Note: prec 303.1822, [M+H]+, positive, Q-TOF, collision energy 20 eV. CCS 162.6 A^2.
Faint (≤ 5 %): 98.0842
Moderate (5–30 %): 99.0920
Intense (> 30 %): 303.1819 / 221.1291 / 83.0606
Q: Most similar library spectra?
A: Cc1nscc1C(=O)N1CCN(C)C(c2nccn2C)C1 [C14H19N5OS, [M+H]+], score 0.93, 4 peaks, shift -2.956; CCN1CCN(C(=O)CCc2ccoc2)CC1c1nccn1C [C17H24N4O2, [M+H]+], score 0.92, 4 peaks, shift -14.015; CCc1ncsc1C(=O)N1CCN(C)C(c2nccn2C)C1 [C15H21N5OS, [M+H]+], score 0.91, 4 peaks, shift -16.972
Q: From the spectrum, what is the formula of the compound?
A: C16H22N4O2
Q: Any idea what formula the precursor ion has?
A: C16H23N4O2+
Q: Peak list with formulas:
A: 221.1291 C12H17N2O2+; 99.0920 C5H11N2+; 83.0606 C4H7N2+
Q: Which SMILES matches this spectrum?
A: CN1CCN(C(=O)CCc2ccoc2)CC1c1nccn1C
